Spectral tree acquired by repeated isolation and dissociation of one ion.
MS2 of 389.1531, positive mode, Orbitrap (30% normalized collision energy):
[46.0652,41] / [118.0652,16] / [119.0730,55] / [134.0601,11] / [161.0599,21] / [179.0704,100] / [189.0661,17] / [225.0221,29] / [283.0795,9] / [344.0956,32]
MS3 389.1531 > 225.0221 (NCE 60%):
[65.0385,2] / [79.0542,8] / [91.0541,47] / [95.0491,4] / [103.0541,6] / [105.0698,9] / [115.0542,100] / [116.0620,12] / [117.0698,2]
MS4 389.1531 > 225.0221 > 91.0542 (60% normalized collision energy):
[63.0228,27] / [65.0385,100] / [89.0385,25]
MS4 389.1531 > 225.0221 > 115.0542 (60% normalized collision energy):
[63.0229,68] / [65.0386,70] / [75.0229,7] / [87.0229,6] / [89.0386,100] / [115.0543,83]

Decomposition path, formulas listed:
C20H25N2O4S+ -(C10H16N2)-> C10H9O4S+ -(C3H2O4S)-> C7H7+
C20H25N2O4S+ -(C10H16N2)-> C10H9O4S+ -(CH2O4S)-> C9H7+
Adduct: [M+H]+
Formula: C20H24N2O4S
Smiles: CN(C)C(CNS(=O)(=O)c1cc(C(=O)O)cc2c1CCC2)c1ccccc1
